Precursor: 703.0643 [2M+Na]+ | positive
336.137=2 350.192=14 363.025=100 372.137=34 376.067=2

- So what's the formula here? C11H14F2N2O4S2
- MS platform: Bruker timsTOF Pro 2
- Collision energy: stepped 20/40/60 eV
- CCS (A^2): 242.2
